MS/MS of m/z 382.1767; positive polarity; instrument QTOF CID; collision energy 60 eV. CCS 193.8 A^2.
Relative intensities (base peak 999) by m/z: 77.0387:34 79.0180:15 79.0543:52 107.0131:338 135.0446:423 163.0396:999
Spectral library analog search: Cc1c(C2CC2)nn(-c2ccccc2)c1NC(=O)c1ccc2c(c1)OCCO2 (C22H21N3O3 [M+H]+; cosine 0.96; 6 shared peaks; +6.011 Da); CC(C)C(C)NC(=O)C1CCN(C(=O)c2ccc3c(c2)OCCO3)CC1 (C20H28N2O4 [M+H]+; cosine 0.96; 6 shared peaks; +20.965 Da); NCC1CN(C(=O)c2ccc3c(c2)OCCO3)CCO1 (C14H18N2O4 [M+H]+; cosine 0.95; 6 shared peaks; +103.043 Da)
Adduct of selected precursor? [M+H]+
Molecular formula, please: C21H23N3O4
Which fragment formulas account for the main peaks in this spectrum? 163.0396 C9H7O3+; 135.0446 C8H7O2+; 107.0131 C6H3O2+
Any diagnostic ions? 77.0387 = phenyl
Groups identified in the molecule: amide; benzene ring; pyridine; piperidine
Structure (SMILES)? c1ccc(NC(=O)C2CCCN(C(=O)c3ccc4c(c3)OCCO4)C2)nc1C
